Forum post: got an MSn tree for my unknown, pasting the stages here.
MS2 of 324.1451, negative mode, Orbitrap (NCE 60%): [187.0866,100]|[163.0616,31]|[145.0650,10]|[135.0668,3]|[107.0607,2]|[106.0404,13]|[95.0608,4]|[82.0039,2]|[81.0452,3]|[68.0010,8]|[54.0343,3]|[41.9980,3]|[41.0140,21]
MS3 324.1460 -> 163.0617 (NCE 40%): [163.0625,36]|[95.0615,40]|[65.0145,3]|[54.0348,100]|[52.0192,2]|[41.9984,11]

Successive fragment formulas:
C17H18N5O2- -(C10H11NO)-> C7H7N4O-
1. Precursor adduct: [M-H]-
2. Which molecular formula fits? C17H19N5O2
3. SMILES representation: Cc1cc(-c2nnc(NC(=O)Cc3ccc(C)c(C)c3)o2)n(C)n1
